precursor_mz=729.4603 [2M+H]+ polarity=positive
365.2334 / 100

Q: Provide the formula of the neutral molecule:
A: C22H28N4O
Q: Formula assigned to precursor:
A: C44H57N8O2+
Q: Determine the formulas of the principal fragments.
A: 365.2334 C22H29N4O+
Q: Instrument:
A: Bruker timsTOF Pro 2
Q: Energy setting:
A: 40 eV
Q: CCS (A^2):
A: 274.2
